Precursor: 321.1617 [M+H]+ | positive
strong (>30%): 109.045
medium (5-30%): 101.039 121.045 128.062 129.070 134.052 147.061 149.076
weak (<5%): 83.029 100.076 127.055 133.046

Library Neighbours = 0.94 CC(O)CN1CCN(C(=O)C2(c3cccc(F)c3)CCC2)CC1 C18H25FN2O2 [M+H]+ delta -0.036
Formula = C17H21FN2O3
Precursor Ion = C17H22FN2O3+
Smiles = NC(=O)C1(O)CCCN(C(=O)C2(c3cccc(F)c3)CCC2)C1
Instrument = Bruker timsTOF Pro 2
Collision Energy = 60 eV
Ccs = 169.5
